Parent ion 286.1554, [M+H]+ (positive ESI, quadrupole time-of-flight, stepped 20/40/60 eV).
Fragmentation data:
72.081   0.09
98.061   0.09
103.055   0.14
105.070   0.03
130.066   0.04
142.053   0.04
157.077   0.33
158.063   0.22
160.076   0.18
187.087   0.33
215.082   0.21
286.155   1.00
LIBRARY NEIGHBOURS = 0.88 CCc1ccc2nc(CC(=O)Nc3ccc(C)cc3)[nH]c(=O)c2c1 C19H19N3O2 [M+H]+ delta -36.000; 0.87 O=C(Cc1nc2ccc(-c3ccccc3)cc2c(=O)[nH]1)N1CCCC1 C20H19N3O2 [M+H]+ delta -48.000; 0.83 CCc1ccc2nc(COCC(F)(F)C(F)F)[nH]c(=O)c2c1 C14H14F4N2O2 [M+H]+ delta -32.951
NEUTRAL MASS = 285.1477
FORMULA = C16H19N3O2
PRECURSOR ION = C16H20N3O2+
FRAGMENTS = 215.082 C12H11N2O2+, 187.087 C11H11N2O+, 157.077 C10H9N2+, 142.053 C9H6N2+, 98.061 C5H8NO+, 72.081 C4H10N+
NEUTRAL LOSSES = C4H9N (pyrrolidine) to 215.082
GROUPS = amide; benzene ring; pyrrolidine; pyrimidine
SMILES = CCc1ccc2nc(CC(=O)N3CCCC3)[nH]c(=O)c2c1
NAME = 6-ethyl-2-[2-oxo-2-(pyrrolidin-1-yl)ethyl]-3,4-dihydroquinazolin-4-one
